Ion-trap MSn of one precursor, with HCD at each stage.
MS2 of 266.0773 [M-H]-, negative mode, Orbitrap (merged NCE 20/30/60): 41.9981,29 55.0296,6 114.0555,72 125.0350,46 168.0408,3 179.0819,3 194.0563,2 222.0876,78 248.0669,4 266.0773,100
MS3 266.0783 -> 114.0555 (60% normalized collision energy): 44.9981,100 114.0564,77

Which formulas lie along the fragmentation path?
C11H12N3O5- -(C6H4N2O3)-> C5H8NO2-
Formula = C11H13N3O5
Smiles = Cn1c(=O)[nH]cc(C(=O)N2CCCC2C(=O)O)c1=O
